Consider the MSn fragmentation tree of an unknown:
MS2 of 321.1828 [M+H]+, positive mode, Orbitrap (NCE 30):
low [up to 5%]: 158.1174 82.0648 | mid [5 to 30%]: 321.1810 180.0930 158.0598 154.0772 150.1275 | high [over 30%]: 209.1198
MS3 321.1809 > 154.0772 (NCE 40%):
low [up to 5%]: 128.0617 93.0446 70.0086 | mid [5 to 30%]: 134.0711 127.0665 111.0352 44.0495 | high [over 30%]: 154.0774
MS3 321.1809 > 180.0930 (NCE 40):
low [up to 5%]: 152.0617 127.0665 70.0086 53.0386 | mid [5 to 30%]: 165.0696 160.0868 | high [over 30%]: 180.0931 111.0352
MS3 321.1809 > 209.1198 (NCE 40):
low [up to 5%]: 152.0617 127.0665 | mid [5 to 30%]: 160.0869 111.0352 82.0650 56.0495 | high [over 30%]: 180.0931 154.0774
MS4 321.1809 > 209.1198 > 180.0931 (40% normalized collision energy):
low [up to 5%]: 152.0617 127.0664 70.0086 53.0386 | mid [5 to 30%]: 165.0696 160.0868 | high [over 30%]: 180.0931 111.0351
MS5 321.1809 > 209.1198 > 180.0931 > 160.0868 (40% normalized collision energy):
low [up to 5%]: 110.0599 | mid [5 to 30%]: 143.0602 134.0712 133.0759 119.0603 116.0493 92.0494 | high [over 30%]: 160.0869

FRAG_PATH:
C15H22FN6O+ -(C8H13N3O)-> C7H9FN3+
C15H22FN6O+ -(C6H11N3O)-> C9H11FN3+
C15H22FN6O+ -(C5H8N2O)-> C10H14FN4+ -(CH3N)-> C9H11FN3+ -(FH)-> C9H10N3+
1. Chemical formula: C15H21FN6O
2. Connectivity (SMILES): C1CN(Cc2nc(C(C)C)no2)CCN1c1ncnc(C)c1F
